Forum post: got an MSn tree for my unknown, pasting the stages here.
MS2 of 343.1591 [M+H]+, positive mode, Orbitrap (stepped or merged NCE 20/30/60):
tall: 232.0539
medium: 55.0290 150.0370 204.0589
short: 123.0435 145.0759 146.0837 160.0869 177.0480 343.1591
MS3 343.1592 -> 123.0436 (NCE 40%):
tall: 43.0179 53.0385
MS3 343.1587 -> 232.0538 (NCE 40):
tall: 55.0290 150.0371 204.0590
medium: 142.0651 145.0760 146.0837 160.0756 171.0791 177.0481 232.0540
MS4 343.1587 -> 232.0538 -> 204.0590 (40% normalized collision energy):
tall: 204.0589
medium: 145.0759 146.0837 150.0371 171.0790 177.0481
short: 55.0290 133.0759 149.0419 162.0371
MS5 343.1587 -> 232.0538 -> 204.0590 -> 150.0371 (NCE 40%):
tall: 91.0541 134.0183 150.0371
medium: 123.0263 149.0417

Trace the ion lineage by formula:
C18H23N4OS+ -(C7H13N)-> C11H10N3OS+ -(CO)-> C10H10N3S+ -(C2H2N2)-> C8H8NS+
Anyone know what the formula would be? C18H22N4OS. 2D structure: Cc1ccc(-n2cnnc2SCC(=O)N2CCC(C3CC3)C2)cc1.
